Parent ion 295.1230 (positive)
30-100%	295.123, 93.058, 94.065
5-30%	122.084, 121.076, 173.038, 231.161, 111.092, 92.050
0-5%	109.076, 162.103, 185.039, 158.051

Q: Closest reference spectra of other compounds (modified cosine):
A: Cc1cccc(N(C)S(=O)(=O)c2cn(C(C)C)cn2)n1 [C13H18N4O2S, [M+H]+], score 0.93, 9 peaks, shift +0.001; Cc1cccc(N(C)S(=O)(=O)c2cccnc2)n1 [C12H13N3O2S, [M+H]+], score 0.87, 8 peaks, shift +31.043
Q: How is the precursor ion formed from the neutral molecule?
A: [M+H]+
Q: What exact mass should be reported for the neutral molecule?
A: 294.1150
Q: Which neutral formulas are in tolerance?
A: C13H18N4O2S (+2.3 ppm), C8H18F4N4OS (+6.7 ppm), C10H22N4O2S2 (-9.2 ppm); 31 CHNOPSFCl formulas within 10 ppm
Q: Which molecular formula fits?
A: C13H18N4O2S
Q: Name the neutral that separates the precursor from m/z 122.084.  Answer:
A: C6H9N2O2S
Q: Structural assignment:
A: CCn1cc(S(=O)(=O)N(C)c2cccc(C)n2)nc1C
Q: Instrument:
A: Bruker timsTOF Pro 2
Q: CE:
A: stepped 20/40/60 eV
Q: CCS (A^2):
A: 163.1
